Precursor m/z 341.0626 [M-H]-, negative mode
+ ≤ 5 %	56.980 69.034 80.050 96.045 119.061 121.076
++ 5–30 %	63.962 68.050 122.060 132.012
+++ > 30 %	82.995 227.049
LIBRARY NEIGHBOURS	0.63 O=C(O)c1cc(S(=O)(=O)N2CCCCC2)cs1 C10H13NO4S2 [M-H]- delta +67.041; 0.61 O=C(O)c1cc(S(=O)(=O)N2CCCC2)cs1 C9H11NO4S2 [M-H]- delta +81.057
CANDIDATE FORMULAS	C13H20ClFO5S (-1.5 ppm), C14H18N2O4S2 (-2.7 ppm), C13H21F2O2PS2 (+3.0 ppm), C10H11F5N6S (+3.7 ppm); 54 CHNOPSFCl formulas within 5 ppm
FORMULA	C14H18N2O4S2
SMILES	Cc1noc(C)c1S(=O)(=O)NC1(c2cccs2)CCOCC1
INSTRUMENT	Orbitrap ID-X
COLLISION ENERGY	60% (normalized)
